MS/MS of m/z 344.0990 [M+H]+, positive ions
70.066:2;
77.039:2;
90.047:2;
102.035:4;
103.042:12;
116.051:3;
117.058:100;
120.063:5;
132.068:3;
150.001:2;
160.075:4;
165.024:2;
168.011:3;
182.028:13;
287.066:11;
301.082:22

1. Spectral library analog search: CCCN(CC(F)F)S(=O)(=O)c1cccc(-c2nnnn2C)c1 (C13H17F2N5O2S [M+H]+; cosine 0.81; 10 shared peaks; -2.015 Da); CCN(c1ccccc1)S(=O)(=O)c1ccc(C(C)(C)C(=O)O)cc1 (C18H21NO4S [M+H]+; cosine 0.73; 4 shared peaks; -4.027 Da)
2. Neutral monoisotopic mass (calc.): 343.0915
3. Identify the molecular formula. C13H15F2N5O2S
4. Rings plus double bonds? 8
5. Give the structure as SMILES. Cn1nnnc1-c1cccc(S(=O)(=O)N(CC(F)F)C2CC2)c1
6. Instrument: Bruker timsTOF Pro 2
7. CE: 40 eV
8. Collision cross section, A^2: 172.9
